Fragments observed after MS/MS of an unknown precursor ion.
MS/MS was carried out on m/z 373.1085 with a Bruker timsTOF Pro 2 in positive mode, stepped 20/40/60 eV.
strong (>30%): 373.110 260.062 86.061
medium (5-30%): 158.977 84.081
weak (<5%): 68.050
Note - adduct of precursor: [M+H]+. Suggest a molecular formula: C17H22Cl2N2O3. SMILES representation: O=C(C1CC(O)CN1)N1CCC(OCc2ccc(Cl)c(Cl)c2)CC1. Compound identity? 5-{4-[(3,4-dichlorophenyl)methoxy]piperidine-1-carbonyl}pyrrolidin-3-ol.
